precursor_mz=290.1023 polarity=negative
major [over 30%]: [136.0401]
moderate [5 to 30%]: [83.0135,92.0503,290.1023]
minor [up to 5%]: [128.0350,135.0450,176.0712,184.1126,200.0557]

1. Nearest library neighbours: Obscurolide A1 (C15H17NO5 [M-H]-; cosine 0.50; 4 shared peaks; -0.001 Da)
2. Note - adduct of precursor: [M-H]-
3. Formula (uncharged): C15H17NO5
4. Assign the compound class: Benzoic acids and derivatives
5. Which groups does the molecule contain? carboxylic acid, lactone, alcohol, aniline nitrogen, benzene ring
6. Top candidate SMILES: CC=CC(O)C1OC(=O)CC1Nc1ccc(C(=O)O)cc1
7. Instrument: Orbitrap ID-X
8. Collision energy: NCE 20
